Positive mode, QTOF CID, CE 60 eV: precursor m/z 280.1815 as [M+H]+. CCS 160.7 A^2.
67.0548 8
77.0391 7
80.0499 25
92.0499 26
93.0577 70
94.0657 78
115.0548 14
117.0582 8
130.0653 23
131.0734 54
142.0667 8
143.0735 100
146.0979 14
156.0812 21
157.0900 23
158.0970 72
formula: C18H21N3
fragments: 158.0970 C11H12N+; 143.0735 C10H9N+; 131.0734 C9H9N+; 94.0657 C6H8N+; 93.0577 C6H7N+
smiles: Cc1ccc2[nH]c(CN(C)Cc3cccnc3)cc2c1C
name: [(4,5-dimethyl-1H-indol-2-yl)methyl](methyl)[(pyridin-3-yl)methyl]amine
